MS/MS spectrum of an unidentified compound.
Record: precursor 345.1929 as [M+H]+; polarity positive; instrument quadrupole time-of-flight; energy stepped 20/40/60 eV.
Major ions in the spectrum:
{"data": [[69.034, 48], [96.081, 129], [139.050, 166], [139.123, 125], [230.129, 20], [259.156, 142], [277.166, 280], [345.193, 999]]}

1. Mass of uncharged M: 344.1848
2. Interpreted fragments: 277.166 C14H21N4O2+, 259.156 C14H19N4O+, 139.050 C6H7N2O2+
3. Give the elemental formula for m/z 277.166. C14H21N4O2+
4. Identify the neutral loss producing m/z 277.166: C4H4O
5. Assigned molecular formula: C18H24N4O3
6. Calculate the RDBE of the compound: 9
7. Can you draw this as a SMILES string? Cc1nc(C(=O)N2CC3(C)CN(C(=O)C4CC4)CC3(C)C2)cc(=O)[nH]1
